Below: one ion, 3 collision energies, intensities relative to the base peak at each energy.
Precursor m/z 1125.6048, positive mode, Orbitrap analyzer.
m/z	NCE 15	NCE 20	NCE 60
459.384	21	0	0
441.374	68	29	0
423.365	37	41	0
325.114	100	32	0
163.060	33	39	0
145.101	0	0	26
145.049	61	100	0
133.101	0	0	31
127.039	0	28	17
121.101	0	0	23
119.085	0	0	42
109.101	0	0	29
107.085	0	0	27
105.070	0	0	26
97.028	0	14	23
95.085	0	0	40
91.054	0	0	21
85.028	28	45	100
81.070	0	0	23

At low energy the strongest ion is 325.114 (C12H21O10+), but at high energy 85.028 (C4H5O2+) outgrows it.
ADDUCT: [M+H]+
FRAGMENTS: 325.114 C12H21O10+; 163.060 C6H11O5+; 145.049 C6H9O4+; 127.039 C6H7O3+; 97.028 C5H5O2+; 85.028 C4H5O2+
FORMULA: C54H92O24
SMILES: CC(CCC(OC1OC(COC2OC(CO)C(O)C(O)C2O)C(O)C(O)C1O)C(C)(C)O)C1CCC2(C)C3CC=C4C(CCC(OC5OC(COC6OC(CO)C(O)C(O)C6O)C(O)C(O)C5O)C4(C)C)C3(C)C(O)CC12C
NAME: Mogroside IV-A
